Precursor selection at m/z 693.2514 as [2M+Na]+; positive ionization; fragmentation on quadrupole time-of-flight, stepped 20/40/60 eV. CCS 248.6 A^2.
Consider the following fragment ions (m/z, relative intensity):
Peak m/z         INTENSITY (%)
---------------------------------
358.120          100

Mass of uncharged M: 335.1304
Identify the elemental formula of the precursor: C32H42N6NaO6S2+
Formula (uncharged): C16H21N3O3S
What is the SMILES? Cc1ccc(NC(=O)CSCC(=O)N2CCCC2C(N)=O)cc1
Annotated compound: 1-[2-({[(4-methylphenyl)carbamoyl]methyl}sulfanyl)acetyl]pyrrolidine-2-carboxamide
